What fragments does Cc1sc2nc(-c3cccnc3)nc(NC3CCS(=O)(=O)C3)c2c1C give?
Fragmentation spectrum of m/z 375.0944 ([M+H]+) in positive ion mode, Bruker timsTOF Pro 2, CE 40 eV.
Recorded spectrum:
119.016	8	C4H7O2S+
204.059	8	C10H10N3S+
240.059	33	C13H10N3S+
256.080	4
257.086	72	C13H13N4S+
259.084	5
281.086	12	C15H13N4S+
282.092	8
283.102	100	C15H15N4S+
285.099	7
295.101	4	C16H15N4S+
375.095	60	C17H19N4O2S2+
